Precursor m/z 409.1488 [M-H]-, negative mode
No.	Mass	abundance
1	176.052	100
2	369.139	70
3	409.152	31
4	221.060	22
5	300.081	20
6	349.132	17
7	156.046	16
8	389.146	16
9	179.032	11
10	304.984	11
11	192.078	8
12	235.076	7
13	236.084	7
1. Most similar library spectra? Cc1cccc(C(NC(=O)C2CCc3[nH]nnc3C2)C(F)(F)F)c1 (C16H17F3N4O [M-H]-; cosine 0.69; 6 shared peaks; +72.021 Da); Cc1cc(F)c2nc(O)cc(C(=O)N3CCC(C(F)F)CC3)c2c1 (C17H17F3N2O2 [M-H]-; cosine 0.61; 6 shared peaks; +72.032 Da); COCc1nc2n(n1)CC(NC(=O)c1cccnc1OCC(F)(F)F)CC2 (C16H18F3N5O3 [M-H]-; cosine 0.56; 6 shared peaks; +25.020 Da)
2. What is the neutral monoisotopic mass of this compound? 410.1566
3. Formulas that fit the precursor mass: C19H21F3N4O3 (-1.2 ppm), C13H29ClF2N4O4S (-1.3 ppm), C16H30F4O3S2 (-2.9 ppm); 81 CHNOPSFCl formulas within 5 ppm
4. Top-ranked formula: C19H21F3N4O3
5. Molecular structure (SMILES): O=C(Nc1ccn(CC(=O)N2CCOCC2)n1)c1ccccc1CCC(F)(F)F
6. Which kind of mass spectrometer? Orbitrap ID-X
7. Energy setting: NCE 30%
